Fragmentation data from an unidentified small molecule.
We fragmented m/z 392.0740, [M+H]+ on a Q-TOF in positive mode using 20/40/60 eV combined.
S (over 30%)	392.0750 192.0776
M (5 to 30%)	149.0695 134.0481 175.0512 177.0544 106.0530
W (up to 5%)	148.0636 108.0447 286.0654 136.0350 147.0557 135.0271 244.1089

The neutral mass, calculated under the [M+H]+ assumption, is 392.0740 - 1.0073 = 391.0667 Da.
Even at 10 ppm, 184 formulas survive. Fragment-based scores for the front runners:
C14H18NO10P -0.3 ppm, 100%
C15H18ClNO9 -0.7 ppm, 100%
C13H14FN3O10 +1.0 ppm, 100%
C10H14F5N7S2 -1.3 ppm, 100%
C17H17N3O4S2 +1.7 ppm, 100%
The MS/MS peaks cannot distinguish C17H17N3O4S2 from C14H18NO10P. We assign C17H17N3O4S2 (+1.7 ppm error, RDBE 11).
Here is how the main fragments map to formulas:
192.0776 C9H10N3O2+, loss of C8H8O2S2
175.0512 C9H7N2O2+, loss of C8H11NO2S2
149.0695 C8H9N2O+, loss of C9H9NO3S2
148.0636 C8H8N2O+, loss of C9H10NO3S2
134.0481 C7H6N2O+, loss of C10H12NO3S2
106.0530 C6H6N2+, loss of C11H12NO4S2
Formula C17H17N3O4S2 - structure COc1ccn2c(C(=O)NC3CC(C)S(=O)(=O)c4sccc43)cnc2c1.
